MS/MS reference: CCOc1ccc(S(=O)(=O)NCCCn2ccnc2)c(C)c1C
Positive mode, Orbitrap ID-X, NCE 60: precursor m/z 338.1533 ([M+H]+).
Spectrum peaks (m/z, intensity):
mz           INTENSITY
=========================
44.0492      17
69.0443      10
93.0694      16
105.0694     33
121.1008     47
131.0852     12
137.0594     10
149.0958     20
163.0499     12
213.0579     11
223.0534     100
251.0847     12
